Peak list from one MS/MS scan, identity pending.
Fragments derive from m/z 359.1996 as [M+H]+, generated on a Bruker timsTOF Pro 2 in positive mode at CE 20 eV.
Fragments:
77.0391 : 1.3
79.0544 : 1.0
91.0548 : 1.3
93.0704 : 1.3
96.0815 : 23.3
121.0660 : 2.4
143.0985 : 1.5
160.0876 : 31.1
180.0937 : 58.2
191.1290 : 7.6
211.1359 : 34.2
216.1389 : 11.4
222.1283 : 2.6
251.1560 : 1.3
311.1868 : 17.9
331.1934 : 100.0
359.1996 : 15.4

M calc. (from [M+H]+): 359.1996 - 1.0073 = 358.1923 Da
Accurate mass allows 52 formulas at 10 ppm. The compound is C18H23FN6O (+1.6 ppm, 10 rings plus double bonds).
The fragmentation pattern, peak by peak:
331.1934 C18H24FN4O+, loss of nitrogen (N2)
311.1868 C18H23N4O+, loss of FHN2
216.1389 C14H18NO+, loss of C4H6FN5
211.1359 C10H16FN4+, loss of C8H8N2O
191.1290 C10H15N4+, loss of C8H9FN2O
180.0937 C9H11FN3+, loss of C9H13N3O
96.0815 C6H10N+, loss of C12H14FN5O
It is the C18H23FN6O compound drawn as C#CCCC1(CCC(=O)N(C)CC2CC(F)CN2c2ccncn2)N=N1.
